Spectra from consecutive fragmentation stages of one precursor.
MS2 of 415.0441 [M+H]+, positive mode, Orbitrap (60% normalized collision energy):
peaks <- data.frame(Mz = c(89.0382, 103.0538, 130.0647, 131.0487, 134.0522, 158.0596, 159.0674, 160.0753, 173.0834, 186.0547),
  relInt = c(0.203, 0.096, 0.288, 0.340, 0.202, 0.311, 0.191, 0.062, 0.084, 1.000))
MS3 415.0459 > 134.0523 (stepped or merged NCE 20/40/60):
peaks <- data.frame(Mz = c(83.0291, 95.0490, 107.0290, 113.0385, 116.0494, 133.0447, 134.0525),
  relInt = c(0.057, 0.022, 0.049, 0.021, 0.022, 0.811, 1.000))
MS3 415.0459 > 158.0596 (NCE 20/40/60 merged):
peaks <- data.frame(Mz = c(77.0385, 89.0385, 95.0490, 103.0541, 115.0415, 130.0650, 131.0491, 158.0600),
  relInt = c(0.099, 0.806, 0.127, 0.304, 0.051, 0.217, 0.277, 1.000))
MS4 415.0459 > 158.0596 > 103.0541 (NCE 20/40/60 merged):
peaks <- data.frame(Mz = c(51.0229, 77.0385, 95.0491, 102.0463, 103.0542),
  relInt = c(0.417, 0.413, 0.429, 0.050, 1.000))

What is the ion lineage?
C20H17BrFN2O2+ -(C11H10BrN2O2)-> C9H7F+
C20H17BrFN2O2+ -(C10H9BrFNO)-> C10H8NO+ -(C2HNO)-> C8H7+
Formula: C20H16BrFN2O2
Smiles: Cn1cc(C(=O)NC2CC2c2ccc(Br)c(F)c2)c2ccccc2c1=O
